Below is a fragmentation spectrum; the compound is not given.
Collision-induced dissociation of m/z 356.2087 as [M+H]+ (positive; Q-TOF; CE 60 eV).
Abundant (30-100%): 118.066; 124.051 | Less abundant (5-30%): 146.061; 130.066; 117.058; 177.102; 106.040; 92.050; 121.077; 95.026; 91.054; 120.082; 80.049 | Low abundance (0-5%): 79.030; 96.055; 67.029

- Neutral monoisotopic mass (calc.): 355.2008
- Assign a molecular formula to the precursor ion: C19H26N5O2+
- Write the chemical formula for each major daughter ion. 177.102 C10H13N2O+, 146.061 C9H8NO+, 130.066 C9H8N+, 124.051 C5H6N3O+, 118.066 C8H8N+, 117.058 C8H7N+, 106.040 C5H4N3+, 92.050 C6H6N+
- Any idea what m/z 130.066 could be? C9H8N+
- Lost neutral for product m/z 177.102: C9H13N3O
- Suggest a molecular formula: C19H25N5O2
- How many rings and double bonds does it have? 10
- What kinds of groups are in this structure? lactam, aniline nitrogen, pyridine
- SMILES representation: CC(C)COc1cncc(NCC2CC(=O)N(C)C2c2cccnc2)n1
